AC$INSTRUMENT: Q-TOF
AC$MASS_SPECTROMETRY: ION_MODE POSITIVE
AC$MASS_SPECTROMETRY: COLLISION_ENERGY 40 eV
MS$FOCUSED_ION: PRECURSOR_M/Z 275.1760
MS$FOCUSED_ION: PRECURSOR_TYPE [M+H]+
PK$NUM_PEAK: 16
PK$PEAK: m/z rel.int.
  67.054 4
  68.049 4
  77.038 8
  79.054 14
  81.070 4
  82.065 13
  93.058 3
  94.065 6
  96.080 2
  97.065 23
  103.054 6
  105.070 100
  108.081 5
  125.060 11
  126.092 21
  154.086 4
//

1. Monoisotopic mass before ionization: 274.1681
2. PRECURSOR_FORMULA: C16H23N2O2+
3. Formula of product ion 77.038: C6H5+
4. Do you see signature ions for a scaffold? 77.038 = phenyl
5. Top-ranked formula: C16H22N2O2
6. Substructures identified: amide, secondary amine, benzene ring, pyrrolidine
7. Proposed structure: C(=O)(NCc1ccc(C)cc1)C12CNCC1CCOC2
8. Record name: rac-(3aR,7aR)-N-[(4-methylphenyl)methyl]-octahydropyrano[3,4-c]pyrrole-3a-carboxamide
